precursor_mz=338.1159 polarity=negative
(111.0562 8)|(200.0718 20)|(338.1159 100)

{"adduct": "[M-H]-", "candidate_formulas": "C15H24ClF2NOS (-1.0 ppm), C11H23ClN5O3P (+1.4 ppm), C18H17N3O4 (+3.7 ppm), C10H18F5N3O4 (+4.2 ppm); 29 CHNOPSFCl formulas within 5 ppm", "formula": "C18H17N3O4", "fragments": "200.0718 C12H10NO2-; 111.0562 C5H7N2O-", "smiles": "Cc1noc(NC(=O)c2c(O)c3cccc4c3n(c2=O)CCC4)c1C", "instrument": "Orbitrap ID-X", "collision_energy": "20% (normalized)"}
